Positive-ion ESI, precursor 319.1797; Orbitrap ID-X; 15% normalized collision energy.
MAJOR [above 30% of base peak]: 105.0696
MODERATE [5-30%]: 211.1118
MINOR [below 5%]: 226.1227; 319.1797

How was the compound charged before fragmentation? [M+H]+. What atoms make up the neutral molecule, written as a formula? C21H22N2O. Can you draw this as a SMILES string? c1(OCc2ccc(C)cc2)ccc(CNCc2cccnc2)cc1.
